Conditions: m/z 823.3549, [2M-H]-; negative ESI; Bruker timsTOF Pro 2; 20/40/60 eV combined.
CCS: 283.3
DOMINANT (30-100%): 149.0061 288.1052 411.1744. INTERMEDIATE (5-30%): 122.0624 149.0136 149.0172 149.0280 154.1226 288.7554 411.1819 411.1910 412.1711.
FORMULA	C23H28N2O3S
FRAGMENTS	154.1226 C9H16NO-, 149.0061 C8H5OS-, 122.0624 C7H8NO-
SMILES	COc1cccc(NC(=O)c2ccccc2SCC(=O)NCC2CCCCC2)c1
